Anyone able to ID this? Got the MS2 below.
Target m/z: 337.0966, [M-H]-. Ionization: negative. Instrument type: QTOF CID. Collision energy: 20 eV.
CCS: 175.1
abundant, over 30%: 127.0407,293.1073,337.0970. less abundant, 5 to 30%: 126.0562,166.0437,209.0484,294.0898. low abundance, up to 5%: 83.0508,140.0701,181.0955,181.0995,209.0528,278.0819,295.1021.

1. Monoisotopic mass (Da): 338.1033
2. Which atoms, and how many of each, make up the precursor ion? C16H18ClN2O4-
3. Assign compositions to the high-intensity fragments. 294.0898 C15H17ClNO3-, 293.1073 C15H18ClN2O2-, 209.0484 C10H10ClN2O-, 166.0437 C9H9ClN-, 127.0407 C6H7O3-, 126.0562 C6H8NO2-, 83.0508 C5H7O-
4. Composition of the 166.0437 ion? C9H9ClN-
5. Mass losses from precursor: CHNO (isocyanic acid) to 294.0898, CO2 (carbon dioxide) to 293.1073
6. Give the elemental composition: C16H19ClN2O4
7. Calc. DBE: 8
8. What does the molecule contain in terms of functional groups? carboxylic acid; amide; lactam; benzene ring; piperazine; aryl chloride
9. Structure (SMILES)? CC(C)(CC(=O)N1CCNC(=O)C1c1ccccc1Cl)C(=O)O
